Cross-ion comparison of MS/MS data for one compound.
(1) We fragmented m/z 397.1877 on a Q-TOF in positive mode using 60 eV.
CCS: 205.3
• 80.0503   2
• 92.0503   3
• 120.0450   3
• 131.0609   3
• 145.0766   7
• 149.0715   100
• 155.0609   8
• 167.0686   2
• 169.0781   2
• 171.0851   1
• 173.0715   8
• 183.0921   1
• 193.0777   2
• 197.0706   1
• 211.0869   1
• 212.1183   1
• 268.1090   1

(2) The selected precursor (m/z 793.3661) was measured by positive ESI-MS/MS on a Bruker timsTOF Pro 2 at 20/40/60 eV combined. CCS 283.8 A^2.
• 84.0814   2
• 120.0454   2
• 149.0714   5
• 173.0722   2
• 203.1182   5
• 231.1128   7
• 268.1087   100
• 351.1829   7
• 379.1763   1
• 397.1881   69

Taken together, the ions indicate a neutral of 396.1804 from 397.1877 as [M+H]+, 396.1794 from 793.3661 as [2M+H]+.
- What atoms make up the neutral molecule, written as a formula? C21H24N4O4
- Top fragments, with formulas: from the [M+H]+ precursor, 173.0715 C10H9N2O+; 155.0609 C10H7N2+; 149.0715 C8H9N2O+; 145.0766 C9H9N2+
- Give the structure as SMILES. Cn1nc(C(=O)Nc2cccc(C(=O)N3CCCCC3C(=O)O)c2)cc1C1CC1
